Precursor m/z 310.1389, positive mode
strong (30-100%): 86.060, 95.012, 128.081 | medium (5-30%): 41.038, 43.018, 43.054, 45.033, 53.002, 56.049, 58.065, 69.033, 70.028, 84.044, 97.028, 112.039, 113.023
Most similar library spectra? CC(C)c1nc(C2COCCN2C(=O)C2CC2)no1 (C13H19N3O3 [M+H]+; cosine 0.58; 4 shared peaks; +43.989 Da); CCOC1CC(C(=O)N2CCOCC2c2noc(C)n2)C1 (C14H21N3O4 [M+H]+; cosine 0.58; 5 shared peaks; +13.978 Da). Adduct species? [M+H]+. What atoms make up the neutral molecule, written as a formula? C14H19N3O5. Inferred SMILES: CC(C)c1nc(C2CN(C(=O)C3(C(=O)O)CC3)CCO2)no1. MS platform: Orbitrap ID-X. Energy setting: NCE 60.
